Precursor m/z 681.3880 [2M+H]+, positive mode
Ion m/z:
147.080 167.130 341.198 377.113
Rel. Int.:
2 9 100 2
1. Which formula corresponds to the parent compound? C19H24N4O2
2. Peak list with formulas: 341.198 C19H25N4O2+; 167.130 C8H15N4+
3. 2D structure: Cn1c(CNC(=O)C2(c3ccccc3)CCCO2)nnc1C1CCC1
4. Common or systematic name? N-[(5-cyclobutyl-4-methyl-4H-1,2,4-triazol-3-yl)methyl]-2-phenyloxolane-2-carboxamide
5. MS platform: Bruker timsTOF Pro 2
6. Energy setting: 40 eV
7. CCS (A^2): 251.5
